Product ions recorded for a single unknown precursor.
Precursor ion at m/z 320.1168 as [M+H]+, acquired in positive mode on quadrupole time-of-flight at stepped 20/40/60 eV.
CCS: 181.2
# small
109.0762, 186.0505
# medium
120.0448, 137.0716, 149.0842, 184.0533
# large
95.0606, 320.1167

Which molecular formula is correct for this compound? C16H18ClN3O2
Translate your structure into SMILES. CC1CN(C(=O)CCc2cnn(C)c2)c2cc(Cl)ccc2O1
